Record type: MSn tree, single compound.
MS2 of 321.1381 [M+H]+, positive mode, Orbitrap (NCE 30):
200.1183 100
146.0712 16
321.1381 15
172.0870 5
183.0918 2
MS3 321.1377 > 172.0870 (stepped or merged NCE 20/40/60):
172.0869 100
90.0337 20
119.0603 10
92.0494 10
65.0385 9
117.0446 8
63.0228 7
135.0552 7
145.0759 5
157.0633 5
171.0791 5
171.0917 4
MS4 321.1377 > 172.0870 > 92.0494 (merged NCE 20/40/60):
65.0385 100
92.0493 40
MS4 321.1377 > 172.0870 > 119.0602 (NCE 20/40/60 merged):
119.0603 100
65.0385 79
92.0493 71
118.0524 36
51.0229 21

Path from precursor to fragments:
C15H21N4O2S+ -(C5H11NO2S)-> C10H10N3+ -(C4H4N2)-> C6H6N+
C15H21N4O2S+ -(C5H11NO2S)-> C10H10N3+ -(C3H3N)-> C7H7N2+
- what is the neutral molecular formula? C15H20N4O2S
- Structure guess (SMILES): Cc1ccc(C#N)c(N2CCCC(NS(=O)(=O)C3CC3)C2)n1
